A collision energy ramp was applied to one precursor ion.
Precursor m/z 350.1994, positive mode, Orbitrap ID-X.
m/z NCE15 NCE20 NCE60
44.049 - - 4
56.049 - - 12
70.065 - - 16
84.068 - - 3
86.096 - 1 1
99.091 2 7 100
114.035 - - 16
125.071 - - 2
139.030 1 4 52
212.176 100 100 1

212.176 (C11H22N3O+) rules the low-energy spectrum, and 99.091 (C5H11N2+) rules the high-energy one.
By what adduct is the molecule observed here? [M+H]+
Best-fit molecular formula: C17H24FN5O2
Please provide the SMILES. O=C(CN1CCN(C(=O)Nc2ccc(F)cn2)CC1)N1CCCCC1
